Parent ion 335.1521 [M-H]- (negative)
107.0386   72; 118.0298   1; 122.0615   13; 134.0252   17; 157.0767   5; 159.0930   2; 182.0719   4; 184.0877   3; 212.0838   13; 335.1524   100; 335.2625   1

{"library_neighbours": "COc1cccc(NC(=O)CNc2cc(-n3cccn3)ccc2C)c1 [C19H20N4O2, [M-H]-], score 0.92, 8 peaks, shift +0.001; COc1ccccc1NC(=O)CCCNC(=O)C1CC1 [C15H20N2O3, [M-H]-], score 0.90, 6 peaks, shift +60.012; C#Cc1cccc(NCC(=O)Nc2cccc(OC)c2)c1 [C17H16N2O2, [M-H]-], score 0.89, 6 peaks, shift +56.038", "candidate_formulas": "C8H23ClF2N8O2 (-2.0 ppm), C19H20N4O2 (+2.2 ppm), C14H20F4N4O (+6.1 ppm), C13H25ClN4O4 (+8.8 ppm); 43 CHNOPSFCl formulas within 10 ppm", "formula": "C19H20N4O2", "groups": "amide; methoxy; aniline nitrogen; benzene ring; pyrazole", "smiles": "COc1ccccc1NC(=O)CNc1cc(-n2cccn2)ccc1C", "instrument": "Bruker timsTOF Pro 2", "collision_energy": "stepped 20/40/60 eV", "ccs": "187.8"}
